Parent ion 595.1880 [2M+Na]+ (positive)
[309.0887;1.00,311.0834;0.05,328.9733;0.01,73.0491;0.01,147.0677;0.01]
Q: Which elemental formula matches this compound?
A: C12H18N2O4S
Q: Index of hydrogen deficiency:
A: 5
Q: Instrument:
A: Bruker timsTOF Pro 2
Q: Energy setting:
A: 60 eV
Q: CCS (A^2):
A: 228.7
